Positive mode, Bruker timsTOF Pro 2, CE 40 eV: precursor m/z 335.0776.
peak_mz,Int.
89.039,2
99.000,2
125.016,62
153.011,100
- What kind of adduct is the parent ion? [M+H]+
- Possible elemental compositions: C14H19FO4S2 (-1.7 ppm), C9H20ClN2O7P (+2.0 ppm), C14H14ClF3N2O2 (+2.2 ppm); 100 CHNOPSFCl formulas within 10 ppm
- What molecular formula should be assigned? C14H14ClF3N2O2
- Identified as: (3S,4S)-1-(3-chloro-2-methylbenzoyl)-4-(trifluoromethyl)pyrrolidine-3-carboxamide
- Give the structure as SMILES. FC(F)(F)C1CN(C(=O)c2cccc(Cl)c2C)CC1C(N)=O
